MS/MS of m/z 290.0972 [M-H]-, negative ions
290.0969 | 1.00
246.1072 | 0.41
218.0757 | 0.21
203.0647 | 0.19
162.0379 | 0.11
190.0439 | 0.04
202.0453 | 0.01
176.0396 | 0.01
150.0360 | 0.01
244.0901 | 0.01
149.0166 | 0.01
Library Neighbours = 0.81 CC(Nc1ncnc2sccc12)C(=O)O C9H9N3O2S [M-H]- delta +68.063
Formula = C14H17N3O2S
Smiles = Cc1nc(NC(C)C(=O)O)c2c3c(sc2n1)CCCC3
Instrument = Bruker timsTOF Pro 2
Collision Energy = 20/40/60 eV combined
Ccs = 174.1
